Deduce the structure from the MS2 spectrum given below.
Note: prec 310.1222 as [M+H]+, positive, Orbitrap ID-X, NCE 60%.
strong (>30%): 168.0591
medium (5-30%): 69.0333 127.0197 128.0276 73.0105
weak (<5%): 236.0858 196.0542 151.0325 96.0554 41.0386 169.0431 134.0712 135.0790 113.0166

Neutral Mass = 309.1147
Precursor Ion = C14H20N3O3S+
Fragments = 168.0591 C7H10N3S+; 127.0197 C4H5N3S+; 69.0333 C4H5O+
Formula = C14H19N3O3S
Rdbe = 7
Groups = ester, amide, thioether
Smiles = CCOC(=O)C(CC)Sc1ccc(NC(=O)C2CC2)nn1
